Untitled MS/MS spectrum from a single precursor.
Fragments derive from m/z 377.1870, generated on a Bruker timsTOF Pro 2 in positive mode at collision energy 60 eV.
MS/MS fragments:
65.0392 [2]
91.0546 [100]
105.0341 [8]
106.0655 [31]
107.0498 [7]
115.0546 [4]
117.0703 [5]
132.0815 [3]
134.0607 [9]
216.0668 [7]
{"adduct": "[M+H]+", "formula": "C23H24N2O3", "smiles": "O=C(NCC1(c2ccccc2)CCC1)c1ccc(CN2C(=O)CCC2=O)cc1"}
